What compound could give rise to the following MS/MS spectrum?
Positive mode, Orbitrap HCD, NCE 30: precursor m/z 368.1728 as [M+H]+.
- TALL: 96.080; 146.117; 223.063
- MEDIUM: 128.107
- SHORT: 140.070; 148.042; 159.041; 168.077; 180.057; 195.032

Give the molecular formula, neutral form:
C18H26ClN3O3
Suggested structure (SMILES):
COCC1(O)CCN(C(=O)NC2CCN(c3cccc(Cl)c3)C2)CC1
